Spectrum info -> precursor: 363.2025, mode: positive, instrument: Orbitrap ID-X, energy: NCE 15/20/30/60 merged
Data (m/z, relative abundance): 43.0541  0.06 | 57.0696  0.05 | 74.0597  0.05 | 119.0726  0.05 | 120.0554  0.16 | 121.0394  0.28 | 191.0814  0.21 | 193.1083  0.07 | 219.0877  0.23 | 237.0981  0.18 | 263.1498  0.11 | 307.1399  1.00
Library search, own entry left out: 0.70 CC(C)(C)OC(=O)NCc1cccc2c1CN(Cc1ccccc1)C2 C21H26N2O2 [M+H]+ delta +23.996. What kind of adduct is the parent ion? [M+H]+. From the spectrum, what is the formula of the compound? C18H26N4O4. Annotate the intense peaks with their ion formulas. 307.1399 C14H19N4O4+; 219.0877 C10H11N4O2+; 121.0394 C6H5N2O+. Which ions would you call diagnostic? 57.0696 = butyl cation. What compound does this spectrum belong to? tert-butyl 3-[2-(2-methylpropanamido)pyridine-3-amido]azetidine-1-carboxylate. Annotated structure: CC(C)C(=O)Nc1ncccc1C(=O)NC1CN(C(=O)OC(C)(C)C)C1.
